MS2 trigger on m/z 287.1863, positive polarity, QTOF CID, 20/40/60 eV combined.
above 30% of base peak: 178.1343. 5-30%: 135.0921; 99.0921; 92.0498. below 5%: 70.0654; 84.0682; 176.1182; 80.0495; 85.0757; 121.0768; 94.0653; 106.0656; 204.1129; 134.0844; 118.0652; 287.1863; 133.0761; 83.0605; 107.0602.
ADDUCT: [M+H]+
NEUTRAL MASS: 286.1794
PRECURSOR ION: C16H23N4O+
FRAGMENTS: 178.1343 C10H16N3+; 135.0921 C8H11N2+; 99.0921 C5H11N2+; 92.0498 C6H6N+; 70.0654 C4H8N+
FORMULA: C16H22N4O
RDBE: 8
GROUPS: tertiary amine; urea; pyridine; piperazine
SMILES: O=C(NC1CC=CC1)N1CCN(Cc2ccccn2)CC1
